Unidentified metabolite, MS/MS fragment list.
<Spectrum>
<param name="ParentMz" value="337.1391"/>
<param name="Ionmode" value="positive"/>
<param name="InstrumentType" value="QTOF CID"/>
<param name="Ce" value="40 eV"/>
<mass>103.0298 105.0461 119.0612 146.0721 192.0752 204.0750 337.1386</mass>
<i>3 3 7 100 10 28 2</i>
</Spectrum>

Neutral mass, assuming [M+H]+: 337.1391 - 1.0073 = 336.1318 Da.
Formula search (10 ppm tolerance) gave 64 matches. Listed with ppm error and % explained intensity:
C16H20N2O6 -0.9 ppm, 100%
C15H15F3N6 +2.4 ppm, 100%
C12H17ClN10 -2.4 ppm, 100%
C17H16N6O2 -4.9 ppm, 100%
The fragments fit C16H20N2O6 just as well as C15H15F3N6, but the true formula is C15H15F3N6 (+2.4 ppm, RDBE 10).
Peak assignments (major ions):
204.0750 C8H9F3N3+, loss of C7H7N3
192.0752 C7H9F3N3+, loss of C8H7N3
146.0721 C8H8N3+, loss of C7H8F3N3
119.0612 C7H7N2+, loss of C8H9F3N4
The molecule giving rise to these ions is CN(Cc1nnc2n1CCCC2C(F)(F)F)c1ccc(C#N)cn1 (C15H15F3N6).
A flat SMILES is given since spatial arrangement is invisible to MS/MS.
